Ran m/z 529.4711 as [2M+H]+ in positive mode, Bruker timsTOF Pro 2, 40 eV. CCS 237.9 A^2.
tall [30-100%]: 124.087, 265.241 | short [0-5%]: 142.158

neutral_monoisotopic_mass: 264.2314
Deduce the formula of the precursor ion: C30H57N8+
Give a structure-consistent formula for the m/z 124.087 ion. C6H10N3+
What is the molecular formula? C15H28N4
SMILES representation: CC(C)C(CNCCc1nnc2n1CCC2)C(C)C
